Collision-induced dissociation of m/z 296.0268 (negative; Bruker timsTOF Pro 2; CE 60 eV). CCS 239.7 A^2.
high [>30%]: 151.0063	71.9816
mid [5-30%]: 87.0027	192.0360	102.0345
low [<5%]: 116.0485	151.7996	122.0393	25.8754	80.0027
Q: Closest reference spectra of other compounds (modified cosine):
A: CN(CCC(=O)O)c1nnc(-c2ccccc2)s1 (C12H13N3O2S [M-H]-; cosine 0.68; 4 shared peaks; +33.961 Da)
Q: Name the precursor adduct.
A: [M-H]-
Q: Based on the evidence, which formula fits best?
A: C12H12ClN3O2S
Q: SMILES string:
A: CN(CCC(=O)O)c1nnc(-c2ccccc2Cl)s1
